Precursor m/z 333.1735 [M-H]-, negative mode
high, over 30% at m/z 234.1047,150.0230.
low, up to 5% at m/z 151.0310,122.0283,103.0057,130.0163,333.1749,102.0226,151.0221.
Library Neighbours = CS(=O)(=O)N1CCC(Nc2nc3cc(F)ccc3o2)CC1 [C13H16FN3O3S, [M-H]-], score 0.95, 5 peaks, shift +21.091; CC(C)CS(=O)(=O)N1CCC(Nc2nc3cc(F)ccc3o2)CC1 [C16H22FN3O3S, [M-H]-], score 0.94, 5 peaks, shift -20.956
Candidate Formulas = C9H25ClF2N8O (0.0 ppm), C8H25F2N8O2P (+0.5 ppm), C17H23FN4O2 (+0.8 ppm), C14H27ClF4N2 (+2.7 ppm); 30 CHNOPSFCl formulas within 10 ppm
Formula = C17H23FN4O2
Precursor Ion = C17H22FN4O2-
Fragments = 234.1047 C12H13FN3O-, 151.0310 C7H4FN2O-, 150.0230 C7H3FN2O-
Groups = urea, benzene ring, piperidine, aryl fluoride
Smiles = CC(C)(C)NC(=O)N1CCC(Nc2nc3cc(F)ccc3o2)CC1
Instrument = Bruker timsTOF Pro 2
Collision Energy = stepped 20/40/60 eV
Ccs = 195.8
